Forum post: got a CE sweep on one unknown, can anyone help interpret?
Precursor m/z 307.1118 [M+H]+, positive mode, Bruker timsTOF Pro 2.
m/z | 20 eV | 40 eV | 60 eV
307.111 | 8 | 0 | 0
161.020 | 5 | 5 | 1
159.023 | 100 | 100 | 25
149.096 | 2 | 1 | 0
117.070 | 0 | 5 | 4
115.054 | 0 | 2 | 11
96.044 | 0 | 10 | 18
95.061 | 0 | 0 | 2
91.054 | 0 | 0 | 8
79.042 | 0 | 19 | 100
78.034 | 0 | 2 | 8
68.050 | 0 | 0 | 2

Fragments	115.054 C9H7+; 79.042 C5H5N+
Formula	C15H18N2O3S
Name	N-(1-methoxy-2-phenylpropan-2-yl)pyridine-3-sulfonamide
Smiles	c1cccc(C(C)(COC)NS(=O)(=O)c2cccnc2)c1
